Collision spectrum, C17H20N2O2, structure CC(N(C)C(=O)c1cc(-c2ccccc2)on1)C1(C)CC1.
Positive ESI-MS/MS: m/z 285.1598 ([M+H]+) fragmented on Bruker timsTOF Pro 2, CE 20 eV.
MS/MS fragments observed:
> 30 % at m/z 203.082 [C11H11N2O2+], 285.160 [C17H21N2O2+].
5–30 % at m/z 83.086 [C6H11+], 105.034 [C7H5O+], 256.120 [C15H16N2O2+].
≤ 5 % at m/z 185.071 [C11H9N2O+], 215.082 [C12H11N2O2+], 229.098 [C13H13N2O2+].
Collision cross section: 169.5
